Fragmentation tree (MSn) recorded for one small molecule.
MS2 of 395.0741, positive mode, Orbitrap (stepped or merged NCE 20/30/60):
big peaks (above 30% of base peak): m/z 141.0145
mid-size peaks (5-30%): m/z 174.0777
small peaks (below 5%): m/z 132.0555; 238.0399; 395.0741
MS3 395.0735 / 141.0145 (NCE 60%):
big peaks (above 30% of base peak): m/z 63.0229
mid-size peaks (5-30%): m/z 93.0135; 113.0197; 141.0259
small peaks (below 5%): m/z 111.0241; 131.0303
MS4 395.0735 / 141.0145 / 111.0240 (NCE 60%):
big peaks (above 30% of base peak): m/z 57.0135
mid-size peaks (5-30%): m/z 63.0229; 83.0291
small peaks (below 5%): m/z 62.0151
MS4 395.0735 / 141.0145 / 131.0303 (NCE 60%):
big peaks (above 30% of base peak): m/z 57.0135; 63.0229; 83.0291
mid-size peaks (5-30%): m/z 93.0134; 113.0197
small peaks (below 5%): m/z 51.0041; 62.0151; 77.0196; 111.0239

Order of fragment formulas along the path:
C15H13F2N6O3S+, minus C8H10N6O2S gives C7H3F2O+
adduct	[M+H]+
formula	C15H12F2N6O3S
smiles	Nc1nc(Nc2ccc(S(N)(=O)=O)cc2)nn1C(=O)c1c(F)cccc1F
